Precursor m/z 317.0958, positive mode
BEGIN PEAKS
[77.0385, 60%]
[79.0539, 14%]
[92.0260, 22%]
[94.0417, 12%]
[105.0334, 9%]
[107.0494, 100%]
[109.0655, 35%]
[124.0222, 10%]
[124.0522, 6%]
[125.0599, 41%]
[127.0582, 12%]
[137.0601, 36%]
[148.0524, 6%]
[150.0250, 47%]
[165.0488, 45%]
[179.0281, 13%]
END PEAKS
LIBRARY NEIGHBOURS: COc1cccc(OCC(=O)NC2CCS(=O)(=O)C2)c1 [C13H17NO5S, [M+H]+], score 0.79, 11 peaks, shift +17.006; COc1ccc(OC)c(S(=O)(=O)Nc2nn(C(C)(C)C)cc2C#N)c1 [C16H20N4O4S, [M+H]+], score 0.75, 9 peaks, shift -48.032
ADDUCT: [M+H]+
NEUTRAL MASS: 316.0882
FORMULA: C16H16N2O3S
FRAGMENTS: 165.0488 C8H9N2S+, 150.0250 C7H6N2S+, 125.0599 C7H9O2+, 107.0494 C7H7O+, 77.0385 C6H5+
GROUPS: amide, methoxy, nitrile, benzene ring, thiophene
SMILES: CCc1cc(C#N)c(NC(=O)COc2cccc(OC)c2)s1
NAME: N-(3-cyano-5-ethylthiophen-2-yl)-2-(3-methoxyphenoxy)acetamide
INSTRUMENT: Bruker timsTOF Pro 2
COLLISION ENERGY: 40 eV
CCS: 169.6
